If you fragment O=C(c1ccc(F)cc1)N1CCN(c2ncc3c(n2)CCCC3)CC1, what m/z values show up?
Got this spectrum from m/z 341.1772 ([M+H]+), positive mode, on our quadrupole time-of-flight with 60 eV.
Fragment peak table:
95.030/100.0[C6H4F+] 123.025/88.0[C7H4FO+] 75.024/13.8 74.016/7.1 162.104/2.8 150.103/2.7 176.119/2.0
Ion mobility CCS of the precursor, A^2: 178.7
